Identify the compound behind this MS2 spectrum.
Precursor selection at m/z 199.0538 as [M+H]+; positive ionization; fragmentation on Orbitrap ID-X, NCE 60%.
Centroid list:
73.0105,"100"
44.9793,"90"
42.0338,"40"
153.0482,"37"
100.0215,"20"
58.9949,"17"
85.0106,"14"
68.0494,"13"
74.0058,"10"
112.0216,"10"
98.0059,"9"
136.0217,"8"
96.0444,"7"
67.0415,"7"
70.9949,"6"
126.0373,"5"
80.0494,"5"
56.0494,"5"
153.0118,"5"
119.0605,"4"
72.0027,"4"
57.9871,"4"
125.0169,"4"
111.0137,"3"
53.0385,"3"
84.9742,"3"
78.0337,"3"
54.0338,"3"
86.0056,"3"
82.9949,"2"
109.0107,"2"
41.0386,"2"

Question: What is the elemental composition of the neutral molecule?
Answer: C8H10N2O2S
Question: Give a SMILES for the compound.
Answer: s1nc(C)c(C(=O)O)c1NC1CC1
Question: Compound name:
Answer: 5-(cyclopropylamino)-3-methyl-1,2-thiazole-4-carboxylic acid
